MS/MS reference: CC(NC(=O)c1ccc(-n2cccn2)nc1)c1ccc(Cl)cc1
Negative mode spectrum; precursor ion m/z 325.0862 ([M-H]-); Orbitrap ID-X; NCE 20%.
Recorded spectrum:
117.0451	26	C7H5N2-
144.0560	84	C8H6N3-
152.0264	24	C8H7ClN-
180.0212	114
325.0850	999	C17H14ClN4O-
